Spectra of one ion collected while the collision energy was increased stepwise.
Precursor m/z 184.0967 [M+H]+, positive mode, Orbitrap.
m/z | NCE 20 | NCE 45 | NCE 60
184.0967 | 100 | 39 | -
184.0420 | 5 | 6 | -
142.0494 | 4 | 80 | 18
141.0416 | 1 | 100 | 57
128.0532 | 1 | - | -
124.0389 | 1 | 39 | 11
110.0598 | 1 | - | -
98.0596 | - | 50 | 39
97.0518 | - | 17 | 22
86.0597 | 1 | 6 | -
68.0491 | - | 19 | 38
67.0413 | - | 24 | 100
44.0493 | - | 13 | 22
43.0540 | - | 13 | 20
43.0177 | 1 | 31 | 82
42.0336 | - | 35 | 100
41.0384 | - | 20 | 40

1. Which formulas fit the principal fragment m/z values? 142.0494 C6H8NO3+; 141.0416 C6H7NO3+; 124.0389 C6H6NO2+; 98.0596 C5H8NO+; 97.0518 C5H7NO+; 68.0491 C4H6N+; 67.0413 C4H5N+; 43.0540 C3H7+
2. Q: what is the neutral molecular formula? C9H13NO3
3. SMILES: Cc1nc(CC(C)C)oc1C(=O)O
4. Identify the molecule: 4-methyl-2-(2-methylpropyl)-1,3-oxazole-5-carboxylic acid
